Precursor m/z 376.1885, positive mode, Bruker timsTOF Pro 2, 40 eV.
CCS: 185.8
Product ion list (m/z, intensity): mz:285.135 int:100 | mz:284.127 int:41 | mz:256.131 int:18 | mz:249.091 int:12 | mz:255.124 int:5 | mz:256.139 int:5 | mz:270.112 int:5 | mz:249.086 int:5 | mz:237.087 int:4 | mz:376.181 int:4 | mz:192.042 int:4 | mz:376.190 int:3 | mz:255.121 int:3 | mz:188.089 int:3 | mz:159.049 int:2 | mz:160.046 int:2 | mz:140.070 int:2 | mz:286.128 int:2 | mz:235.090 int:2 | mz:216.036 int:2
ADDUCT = [M+Na]+
NEUTRAL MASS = 353.1991
PRECURSOR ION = C22H27NNaO3+
FRAGMENTS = 285.135 C17H19NO3+, 270.112 C16H16NO3+, 255.124 C16H17NO2+
FORMULA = C22H27NO3
RDBE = 10
GROUPS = amide, methoxy, benzene ring
SMILES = COc1cc(CNC(=O)C2CCCCC2)ccc1OCc1ccccc1
NAME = N-{[4-(benzyloxy)-3-methoxyphenyl]methyl}cyclohexanecarboxamide
